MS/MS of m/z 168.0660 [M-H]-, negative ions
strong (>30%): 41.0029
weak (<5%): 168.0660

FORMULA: C8H11NO3
SMILES: C(=O)(O)c1cc(C(C)CC)no1
NAME: 3-(butan-2-yl)-1,2-oxazole-5-carboxylic acid
INSTRUMENT: Orbitrap ID-X
COLLISION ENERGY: merged NCE 15/20/60
